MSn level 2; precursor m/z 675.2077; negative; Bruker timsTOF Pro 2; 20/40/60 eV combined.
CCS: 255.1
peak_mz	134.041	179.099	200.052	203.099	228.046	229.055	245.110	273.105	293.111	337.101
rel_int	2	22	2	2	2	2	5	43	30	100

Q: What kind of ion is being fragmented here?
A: [2M-H]-
Q: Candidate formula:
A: C16H16F2N2O4
Q: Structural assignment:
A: CN(C)C(CNC(=O)c1cc(C(=O)O)co1)c1c(F)cccc1F
